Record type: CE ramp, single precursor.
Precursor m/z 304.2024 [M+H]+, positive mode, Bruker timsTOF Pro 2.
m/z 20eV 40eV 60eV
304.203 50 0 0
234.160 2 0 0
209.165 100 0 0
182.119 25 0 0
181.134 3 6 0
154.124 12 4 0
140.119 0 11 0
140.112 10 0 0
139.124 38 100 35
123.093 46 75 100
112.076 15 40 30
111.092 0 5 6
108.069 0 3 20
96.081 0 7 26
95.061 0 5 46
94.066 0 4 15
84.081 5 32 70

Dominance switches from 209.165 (C12H21N2O+) to 123.093 (C7H11N2+) across the collision energy range.
{"fragments": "209.165 C12H21N2O+, 182.119 C10H16NO2+, 154.124 C9H16NO+, 139.124 C8H15N2+, 123.093 C7H11N2+, 112.076 C6H10NO+, 108.069 C6H8N2+, 96.081 C6H10N+", "formula": "C17H25N3O2", "smiles": "CCCC(=O)N1CCCC(C(=O)N(CC)c2ccncc2)C1"}
